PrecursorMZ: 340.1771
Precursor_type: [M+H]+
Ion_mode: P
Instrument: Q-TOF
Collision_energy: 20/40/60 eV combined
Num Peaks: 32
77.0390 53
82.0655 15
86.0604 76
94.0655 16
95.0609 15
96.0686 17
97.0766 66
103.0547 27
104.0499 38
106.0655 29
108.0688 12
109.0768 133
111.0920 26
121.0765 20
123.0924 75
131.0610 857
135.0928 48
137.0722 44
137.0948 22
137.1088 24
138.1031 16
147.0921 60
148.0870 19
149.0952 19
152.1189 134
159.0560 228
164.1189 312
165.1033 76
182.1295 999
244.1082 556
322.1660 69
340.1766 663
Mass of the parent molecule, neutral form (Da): 339.1695. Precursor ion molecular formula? C18H22N5O2+. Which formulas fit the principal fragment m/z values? 244.1082 C13H14N3O2+, 182.1295 C9H16N3O+, 165.1033 C9H13N2O+, 164.1189 C9H14N3+, 159.0560 C9H7N2O+, 152.1189 C8H14N3+, 131.0610 C8H7N2+, 109.0768 C6H9N2+. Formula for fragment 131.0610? C8H7N2+. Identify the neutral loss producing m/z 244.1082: C5H8N2. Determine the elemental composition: C18H21N5O2. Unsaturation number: 11. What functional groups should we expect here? amide; benzene ring; pyrazole. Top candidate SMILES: Cc1nn(C)cc1C1OCCC1NC(=O)Cc1ccc2cn[nH]c2c1.
